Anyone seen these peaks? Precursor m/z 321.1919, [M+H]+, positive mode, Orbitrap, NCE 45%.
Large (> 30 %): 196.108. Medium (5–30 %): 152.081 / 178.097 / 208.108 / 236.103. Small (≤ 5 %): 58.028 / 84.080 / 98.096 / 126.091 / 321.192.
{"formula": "C16H24N4O3", "rdbe": "7", "smiles": "n1c(C)cc(=O)n(CC(=O)NC2CCCC2)c1N1CCOCC1"}
